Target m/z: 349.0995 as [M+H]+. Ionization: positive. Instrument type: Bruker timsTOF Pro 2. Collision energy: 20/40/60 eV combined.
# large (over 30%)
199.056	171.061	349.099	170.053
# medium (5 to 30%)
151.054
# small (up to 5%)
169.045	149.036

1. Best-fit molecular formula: C20H13FN2O3
2. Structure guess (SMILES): o1c(=O)[nH]c2cc(NC(=O)c3cc(F)ccc3-c3ccccc3)ccc12
